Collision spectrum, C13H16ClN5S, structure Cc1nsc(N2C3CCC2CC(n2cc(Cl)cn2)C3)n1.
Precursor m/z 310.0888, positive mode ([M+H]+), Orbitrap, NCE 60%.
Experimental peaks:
idx  ProductMz  Height (%)  annotation
1  67.054  100  C5H7+
2  93.069  81  C7H9+
3  116.027  69  C3H6N3S+
4  91.054  46  C7H7+
5  95.049  19
6  75.001  17
7  208.090  15  C10H14N3S+
8  128.027  14  C4H6N3S+
9  154.043  9  C6H8N3S+
10  105.044  8  C6H5N2+
11  74.005  7
12  65.038  6  C5H5+
